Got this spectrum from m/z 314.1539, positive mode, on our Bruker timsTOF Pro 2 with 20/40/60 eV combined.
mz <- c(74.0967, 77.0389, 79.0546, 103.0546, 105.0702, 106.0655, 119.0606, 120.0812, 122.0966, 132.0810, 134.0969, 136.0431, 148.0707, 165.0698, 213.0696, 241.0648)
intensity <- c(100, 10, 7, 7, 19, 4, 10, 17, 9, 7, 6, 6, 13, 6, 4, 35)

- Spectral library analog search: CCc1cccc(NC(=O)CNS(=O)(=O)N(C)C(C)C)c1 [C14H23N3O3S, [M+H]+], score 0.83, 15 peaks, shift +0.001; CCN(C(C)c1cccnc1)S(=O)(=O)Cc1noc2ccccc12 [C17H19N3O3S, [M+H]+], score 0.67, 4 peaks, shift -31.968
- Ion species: [M+H]+
- MONOISOTOPIC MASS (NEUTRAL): 313.1460
- Possible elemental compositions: C12H17F2N7O (+1.1 ppm), C14H23N3O3S (+2.0 ppm), C12H20FN7S (-6.0 ppm); 33 CHNOPSFCl formulas within 10 ppm
- Molecular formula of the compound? C14H23N3O3S
- Which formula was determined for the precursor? C14H24N3O3S+
- Determine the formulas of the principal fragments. 241.0648 C10H13N2O3S+; 120.0812 C8H10N+; 105.0702 C8H9+; 77.0389 C6H5+; 74.0967 C4H12N+
- Report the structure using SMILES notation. CCc1cccc(NC(=O)CNS(=O)(=O)N(CC)CC)c1
